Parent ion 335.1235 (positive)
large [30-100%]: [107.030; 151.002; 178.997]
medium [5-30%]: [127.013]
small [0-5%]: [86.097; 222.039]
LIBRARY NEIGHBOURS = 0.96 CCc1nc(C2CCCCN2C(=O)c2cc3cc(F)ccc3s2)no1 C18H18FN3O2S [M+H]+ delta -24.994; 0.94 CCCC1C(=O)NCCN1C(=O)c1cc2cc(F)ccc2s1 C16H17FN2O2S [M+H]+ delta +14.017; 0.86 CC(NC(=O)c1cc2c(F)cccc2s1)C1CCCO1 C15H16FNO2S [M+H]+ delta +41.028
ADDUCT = [M+H]+
NEUTRAL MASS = 334.1151
FORMULA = C17H19FN2O2S
SMILES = C1CN(C(=O)c2cc3cc(F)ccc3s2)C(C)(CCC)C(=O)N1
INSTRUMENT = Bruker timsTOF Pro 2
COLLISION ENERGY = 60 eV
